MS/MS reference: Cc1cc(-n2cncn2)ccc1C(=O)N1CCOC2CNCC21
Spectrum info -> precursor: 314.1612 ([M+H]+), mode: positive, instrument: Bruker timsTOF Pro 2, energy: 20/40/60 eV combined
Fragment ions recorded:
strong (>30%): 186.0671 [C10H8N3O+]
medium (5-30%): 104.0498 [C7H6N+] 314.1622 [C16H20N5O2+] 132.0449 [C8H6NO+] 159.0561 77.0387 [C6H5+] 158.0718 [C9H8N3+]
weak (<5%): 131.0610 78.0338 [C5H4N+]
